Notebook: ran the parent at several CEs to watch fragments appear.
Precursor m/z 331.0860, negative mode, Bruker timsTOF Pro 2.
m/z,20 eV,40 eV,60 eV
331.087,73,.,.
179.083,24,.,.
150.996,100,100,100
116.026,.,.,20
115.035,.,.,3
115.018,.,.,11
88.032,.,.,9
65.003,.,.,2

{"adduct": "[M-H]-", "fragments": "179.083 C9H11N2O2-; 150.996 C8H4ClO-; 115.018 C8H3O-", "formula": "C17H17ClN2O3", "smiles": "O=C1CCC(NC(=O)c2c(Cl)oc3ccccc23)C(C2CC2)N1"}
